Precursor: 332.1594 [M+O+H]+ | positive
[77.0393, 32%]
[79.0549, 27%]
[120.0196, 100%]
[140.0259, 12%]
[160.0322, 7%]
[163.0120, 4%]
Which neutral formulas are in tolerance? C10H18FN9O2 (+1.5 ppm), C10H26FN5OS2 (+2.9 ppm), C17H21N3O3 (-3.4 ppm), C12H24F3N3OS (-6.4 ppm); 32 CHNOPSFCl formulas within 10 ppm. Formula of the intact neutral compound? C17H21N3O3. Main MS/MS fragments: 120.0196 C5H2N3O+, 79.0549 C6H7+, 77.0393 C6H5+. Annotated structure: C(C)c1ccc(-c2noc(CN3CCCCC(O)C3=O)n2)cc1. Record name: 1-{[3-(4-ethylphenyl)-1,2,4-oxadiazol-5-yl]methyl}-3-hydroxyazepan-2-one. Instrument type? Bruker timsTOF Pro 2. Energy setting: 60 eV. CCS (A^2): 173.7.
